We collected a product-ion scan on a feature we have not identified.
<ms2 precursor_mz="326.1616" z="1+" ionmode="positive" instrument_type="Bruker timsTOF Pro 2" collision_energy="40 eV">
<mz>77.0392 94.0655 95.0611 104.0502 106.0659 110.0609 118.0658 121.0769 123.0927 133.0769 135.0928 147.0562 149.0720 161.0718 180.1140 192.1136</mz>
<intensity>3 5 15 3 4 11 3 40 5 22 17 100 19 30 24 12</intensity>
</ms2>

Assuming [M+H]+, what neutral mass results? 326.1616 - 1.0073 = 325.1543 Da.
The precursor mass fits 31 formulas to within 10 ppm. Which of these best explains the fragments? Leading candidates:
C17H19N5O2 +1.4 ppm, 100%
C14H20FN5O3 -2.1 ppm, 100%
C15H24N3O3P -3.7 ppm, 100%
Tied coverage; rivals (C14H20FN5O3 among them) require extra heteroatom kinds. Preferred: C17H19N5O2, +1.4 ppm, RDBE 11.
Working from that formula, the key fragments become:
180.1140 C9H14N3O+, loss of C8H6N2O
161.0718 C9H9N2O+, loss of C8H11N3O
147.0562 C8H7N2O+, loss of C9H13N3O
133.0769 C8H9N2+, loss of C9H11N3O2
121.0769 C7H9N2+, loss of C10H11N3O2
This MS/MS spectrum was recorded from c1cccc2nc(NCC3CC(=O)N(C)C3c3cnn(C)c3)oc12, which has the formula C17H19N5O2.
